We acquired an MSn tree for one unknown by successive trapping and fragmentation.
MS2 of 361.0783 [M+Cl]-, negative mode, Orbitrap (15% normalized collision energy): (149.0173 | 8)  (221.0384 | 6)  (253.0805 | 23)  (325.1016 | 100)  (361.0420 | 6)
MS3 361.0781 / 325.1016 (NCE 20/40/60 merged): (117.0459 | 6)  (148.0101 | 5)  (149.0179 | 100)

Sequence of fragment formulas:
C18H18ClN2O2S-, minus ClH gives C18H17N2O2S-
FORMULA	C18H18N2O2S
SMILES	O=C(O)CCn1c(SCCc2ccccc2)nc2ccccc21
NAME	3-(2-[(2-Phenylethyl)thio]-1H-benzimidazol-1-yl)propanoic acid
